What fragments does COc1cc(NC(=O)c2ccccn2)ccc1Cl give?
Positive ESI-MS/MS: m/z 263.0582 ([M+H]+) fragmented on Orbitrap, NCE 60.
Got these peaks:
MAJOR, above 30% of base peak: 96.0441
MODERATE, 5-30%: 78.0336 [C5H4N+]	95.0489	125.9865 [C6H3ClO+]
MINOR, below 5%: 51.0228	124.0390	129.0100 [C6H6ClO+]	139.0054
